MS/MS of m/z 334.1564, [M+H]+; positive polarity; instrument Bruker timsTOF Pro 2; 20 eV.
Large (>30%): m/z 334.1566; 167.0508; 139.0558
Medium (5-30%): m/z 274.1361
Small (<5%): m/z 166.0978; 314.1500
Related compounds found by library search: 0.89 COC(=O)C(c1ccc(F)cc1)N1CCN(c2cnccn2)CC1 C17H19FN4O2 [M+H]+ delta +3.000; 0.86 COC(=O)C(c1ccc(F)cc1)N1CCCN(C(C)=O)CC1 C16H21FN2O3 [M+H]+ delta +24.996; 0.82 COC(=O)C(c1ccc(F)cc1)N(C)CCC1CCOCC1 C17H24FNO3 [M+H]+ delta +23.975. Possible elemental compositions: C17H20FN3O3 (+0.8 ppm), C15H22F3N3S (+1.4 ppm), C10H23N9S2 (-8.0 ppm); 46 CHNOPSFCl formulas within 10 ppm. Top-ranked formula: C17H20FN3O3. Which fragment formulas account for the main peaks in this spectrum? 314.1500 C17H20N3O3+, 274.1361 C15H17FN3O+, 167.0508 C9H8FO2+, 166.0978 C8H12N3O+, 139.0558 C8H8FO+. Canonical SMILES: COC(=O)C(c1ccc(F)cc1)N1CCC(c2nc(C)no2)CC1.
